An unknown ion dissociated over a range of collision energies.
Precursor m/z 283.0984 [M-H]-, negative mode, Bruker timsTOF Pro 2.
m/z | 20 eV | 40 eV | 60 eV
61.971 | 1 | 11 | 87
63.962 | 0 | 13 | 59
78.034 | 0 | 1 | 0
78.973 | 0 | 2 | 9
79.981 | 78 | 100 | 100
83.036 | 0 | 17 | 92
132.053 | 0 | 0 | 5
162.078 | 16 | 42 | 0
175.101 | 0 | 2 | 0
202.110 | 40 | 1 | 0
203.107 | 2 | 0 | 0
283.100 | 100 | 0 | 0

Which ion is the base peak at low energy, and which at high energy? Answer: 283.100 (C10H15N6O2S-) and 79.981 (H2NO2S-), respectively.
1. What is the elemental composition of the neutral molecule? C10H16N6O2S
2. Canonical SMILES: C(C)c1cc(NCC(C)S(N)(=O)=O)n2ncnc2n1
